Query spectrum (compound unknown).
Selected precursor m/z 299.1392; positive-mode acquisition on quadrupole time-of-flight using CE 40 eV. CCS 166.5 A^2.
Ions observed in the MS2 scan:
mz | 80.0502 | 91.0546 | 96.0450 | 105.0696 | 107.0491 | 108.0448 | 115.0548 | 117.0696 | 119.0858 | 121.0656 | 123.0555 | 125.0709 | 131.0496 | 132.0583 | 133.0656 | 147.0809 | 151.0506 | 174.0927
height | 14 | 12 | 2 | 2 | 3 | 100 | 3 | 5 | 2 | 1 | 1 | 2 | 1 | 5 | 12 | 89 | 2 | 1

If [M+H]+ is correct, the neutral compound is 299.1392 - 1.0073 = 298.1319 Da.
Mass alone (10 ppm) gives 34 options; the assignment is C17H18N2O3, error +0.6 ppm, RDBE 10.
Observed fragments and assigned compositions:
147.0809 C10H11O+, loss of C7H8N2O2
133.0656 C9H9O+, loss of C8H10N2O2
108.0448 C6H6NO+, loss of C11H13NO2
91.0546 C7H7+, loss of C10H12N2O3; benzyl/tropylium
80.0502 C5H6N+, loss of C12H13NO3
The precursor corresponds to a C17H18N2O3 species with structure O=C(NCc1ccc(O)nc1)C1CCc2ccc(OC)cc21.
